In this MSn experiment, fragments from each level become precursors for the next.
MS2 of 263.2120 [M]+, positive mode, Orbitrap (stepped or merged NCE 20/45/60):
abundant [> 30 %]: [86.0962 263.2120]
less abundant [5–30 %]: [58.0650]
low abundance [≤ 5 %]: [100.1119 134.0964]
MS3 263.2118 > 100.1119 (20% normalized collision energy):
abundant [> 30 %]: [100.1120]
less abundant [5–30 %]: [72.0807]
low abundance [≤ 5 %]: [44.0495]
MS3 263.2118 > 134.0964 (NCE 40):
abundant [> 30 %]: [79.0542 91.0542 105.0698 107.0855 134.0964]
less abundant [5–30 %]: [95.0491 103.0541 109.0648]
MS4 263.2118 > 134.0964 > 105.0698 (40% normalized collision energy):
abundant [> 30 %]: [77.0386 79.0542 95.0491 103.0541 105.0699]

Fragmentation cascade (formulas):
C16H27N2O+ -(C10H13NO)-> C6H14N+
C16H27N2O+ -(C7H15NO)-> C9H12N+ -(CH3N)-> C8H9+
FORMULA	C16H27N2O+
SMILES	CC[N+](CC)(CC)CC(=O)Nc1c(C)cccc1C
